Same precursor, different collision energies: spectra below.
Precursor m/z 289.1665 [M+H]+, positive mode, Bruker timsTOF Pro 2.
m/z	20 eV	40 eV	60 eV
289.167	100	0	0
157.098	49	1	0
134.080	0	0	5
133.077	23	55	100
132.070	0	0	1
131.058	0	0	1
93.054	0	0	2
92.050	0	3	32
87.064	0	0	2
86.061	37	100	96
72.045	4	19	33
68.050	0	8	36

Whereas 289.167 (C15H21N4O2+) is the most intense fragment under gentle conditions, 133.077 (C8H9N2+) prevails under harsh ones.
fragments: 157.098 C7H13N2O2+, 133.077 C8H9N2+, 92.050 C6H6N+, 86.061 C4H8NO+, 72.045 C3H6NO+, 68.050 C4H6N+
formula: C15H20N4O2
smiles: Cc1nc2ccccc2n1CCNC(=O)C1CC(O)CN1
